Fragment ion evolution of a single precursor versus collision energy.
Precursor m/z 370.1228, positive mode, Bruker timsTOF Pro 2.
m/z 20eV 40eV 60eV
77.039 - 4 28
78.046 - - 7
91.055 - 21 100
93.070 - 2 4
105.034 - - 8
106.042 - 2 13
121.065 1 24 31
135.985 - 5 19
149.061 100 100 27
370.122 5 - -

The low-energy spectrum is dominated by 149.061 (C9H9O2+), the high-energy spectrum by 91.055 (C7H7+).
1. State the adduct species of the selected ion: [M+H]+
2. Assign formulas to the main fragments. 149.061 C9H9O2+, 135.985 C6H2NOS+, 121.065 C8H9O+, 91.055 C7H7+, 77.039 C6H5+
3. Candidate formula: C19H19N3O3S
4. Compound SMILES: COc1cc(C(=O)N2CCN(C(=O)c3sccc3C#N)CC2)ccc1C
